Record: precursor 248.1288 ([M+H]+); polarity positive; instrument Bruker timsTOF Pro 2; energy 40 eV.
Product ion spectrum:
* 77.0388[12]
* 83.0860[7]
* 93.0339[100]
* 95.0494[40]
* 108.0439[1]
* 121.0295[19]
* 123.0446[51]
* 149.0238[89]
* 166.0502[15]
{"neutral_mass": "247.1208", "formula": "C14H17NO3", "fragments": "149.0238 C8H5O3+; 123.0446 C7H7O2+; 93.0339 C6H5O+", "groups": "amide; benzene ring", "smiles": "CC1CCCC1NC(=O)c1ccc2c(c1)OCO2"}
